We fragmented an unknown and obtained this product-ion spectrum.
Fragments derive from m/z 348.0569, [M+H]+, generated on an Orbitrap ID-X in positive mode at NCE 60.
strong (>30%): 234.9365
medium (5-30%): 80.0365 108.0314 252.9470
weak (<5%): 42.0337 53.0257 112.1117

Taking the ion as [M+H]+, the neutral mass is 348.0569 - 1.0073 = 347.0496 Da.
Elemental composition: C12H18IN3O, +0.5 ppm, RDBE 5.
Assign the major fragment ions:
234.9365 C5H4IN2O+, loss of C7H15N
108.0314 C5H4N2O+, loss of C7H15IN
80.0365 C4H4N2+, loss of C8H15INO
Fragment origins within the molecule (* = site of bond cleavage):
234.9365 *C(=O)c1nn(C)cc1I
108.0314 *C(=O)c1nn(C)cc1*
80.0365 *c1cn(C)nc1*
Our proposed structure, CC1CC(C)CN(C(=O)c2nn(C)cc2I)C1, matches the formula C12H18IN3O.
